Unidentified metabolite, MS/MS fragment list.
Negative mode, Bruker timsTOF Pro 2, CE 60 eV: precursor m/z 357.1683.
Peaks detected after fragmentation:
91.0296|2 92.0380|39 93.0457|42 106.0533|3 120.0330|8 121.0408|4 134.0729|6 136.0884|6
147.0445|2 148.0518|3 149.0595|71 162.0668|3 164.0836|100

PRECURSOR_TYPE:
[M-H]-
Q: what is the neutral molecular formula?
C17H22N6O3
Molecular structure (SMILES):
Cc1noc(C2CCCN(C(=O)Nc3ccnc(C(=O)N(C)C)c3)C2)n1
